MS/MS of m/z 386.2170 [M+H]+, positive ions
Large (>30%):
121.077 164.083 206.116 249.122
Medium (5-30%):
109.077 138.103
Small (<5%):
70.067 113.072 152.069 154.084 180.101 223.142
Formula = C18H26F3N5O
Fragments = 249.122 C11H16F3N2O+, 206.116 C10H15F3N+, 164.083 C8H10N3O+, 152.069 C6H9F3N+
Groups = tertiary amine, urea, piperidine, trifluoromethyl
Smiles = Cc1cncc(CCNC(=O)NC2CC(N3CCC(C(F)(F)F)CC3)C2)n1
Instrument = Bruker timsTOF Pro 2
Collision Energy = 40 eV
Ccs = 189.6
